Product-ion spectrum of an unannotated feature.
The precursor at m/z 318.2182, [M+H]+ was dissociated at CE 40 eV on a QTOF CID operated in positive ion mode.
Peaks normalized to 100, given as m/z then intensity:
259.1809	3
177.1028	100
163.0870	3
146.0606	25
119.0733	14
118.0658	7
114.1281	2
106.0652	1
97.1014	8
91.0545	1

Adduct [M+H]+ -> M = 318.2182 - 1.0073 = 317.2109 Da
Considering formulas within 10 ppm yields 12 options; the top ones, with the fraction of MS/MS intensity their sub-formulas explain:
C11H27N9S -0.3 ppm, 16%
C18H27N3O2 +1.9 ppm, 100%
C11H24FN9O +6.7 ppm, 18%
C13H25F2N7 -9.5 ppm, 16%
C16H26F3N3 +9.6 ppm, 16%
Record: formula C18H27N3O2; mass accuracy +1.9 ppm; RDBE 7; chosen by fragment support.
Interpretation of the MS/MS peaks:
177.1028 C10H13N2O+, loss of C8H15NO
146.0606 C9H8NO+, loss of C9H20N2O
119.0733 C8H9N+, loss of C10H19N2O2
118.0658 C8H8N+, loss of C10H20N2O2
97.1014 C7H13+, loss of C11H15N3O2
Taken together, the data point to CNC(=O)Cc1ccc(NCC(=O)NC2CCCCC2C)cc1 (C18H27N3O2).
